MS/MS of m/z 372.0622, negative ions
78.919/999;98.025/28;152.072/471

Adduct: [M-H]-
Formula: C16H21BrFNO3
Diagnostic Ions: 78.919 = bromide
Smiles: CCOC1CC(CO)(NC(=O)c2cc(F)ccc2Br)C1(C)C
Instrument: Bruker timsTOF Pro 2
Collision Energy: 40 eV
Ccs: 177.4
